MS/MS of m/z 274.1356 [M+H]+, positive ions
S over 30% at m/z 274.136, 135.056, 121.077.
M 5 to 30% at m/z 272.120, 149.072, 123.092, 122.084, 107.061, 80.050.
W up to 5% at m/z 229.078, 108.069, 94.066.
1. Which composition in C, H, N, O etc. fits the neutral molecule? C15H16FN3O
2. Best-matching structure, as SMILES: Cc1ccc(F)cc1NC(=O)c1ccc(N(C)C)nc1
3. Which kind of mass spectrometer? Bruker timsTOF Pro 2
4. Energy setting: 40 eV
5. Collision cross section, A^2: 167.1
